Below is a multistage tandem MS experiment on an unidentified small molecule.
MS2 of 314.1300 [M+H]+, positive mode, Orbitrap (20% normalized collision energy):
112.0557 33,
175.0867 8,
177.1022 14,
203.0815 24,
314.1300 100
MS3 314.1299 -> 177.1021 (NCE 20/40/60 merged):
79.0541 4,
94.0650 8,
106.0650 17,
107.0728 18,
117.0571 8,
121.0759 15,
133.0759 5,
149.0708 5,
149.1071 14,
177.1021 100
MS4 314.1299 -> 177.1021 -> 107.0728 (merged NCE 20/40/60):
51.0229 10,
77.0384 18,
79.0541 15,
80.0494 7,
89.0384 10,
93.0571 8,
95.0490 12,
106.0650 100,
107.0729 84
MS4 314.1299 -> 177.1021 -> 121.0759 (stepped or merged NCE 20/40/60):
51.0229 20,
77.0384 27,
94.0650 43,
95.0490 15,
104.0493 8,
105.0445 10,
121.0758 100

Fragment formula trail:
C17H17FN3O2+ -(C7H4FNO)-> C10H13N2O+ -(C3H4NO)-> C7H9N+
C17H17FN3O2+ -(C7H4FNO)-> C10H13N2O+ -(C3H4O)-> C7H9N2+
Formula: C17H16FN3O2
Smiles: CCN1C(=O)Cc2cc(NC(=O)Nc3ccc(F)cc3)ccc21
